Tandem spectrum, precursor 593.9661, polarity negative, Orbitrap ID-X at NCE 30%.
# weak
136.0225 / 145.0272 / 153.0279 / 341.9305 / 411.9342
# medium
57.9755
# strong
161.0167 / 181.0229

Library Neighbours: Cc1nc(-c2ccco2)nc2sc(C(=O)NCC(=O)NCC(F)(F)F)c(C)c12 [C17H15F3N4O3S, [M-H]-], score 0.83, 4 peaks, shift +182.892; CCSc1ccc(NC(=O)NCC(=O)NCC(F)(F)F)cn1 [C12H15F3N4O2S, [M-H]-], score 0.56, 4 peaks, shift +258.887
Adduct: [M-H]-
Formula: C20H14Cl3F6N3O3S
Fragments: 181.0229 C5H4F3N2O2-, 161.0167 C5H3F2N2O2-, 136.0225 C7H6NS-
Name: Lotilaner
Smiles: Cc1cc(C2=NOC(c3cc(Cl)c(Cl)c(Cl)c3)(C(F)(F)F)C2)sc1C(=O)NCC(=O)NCC(F)(F)F
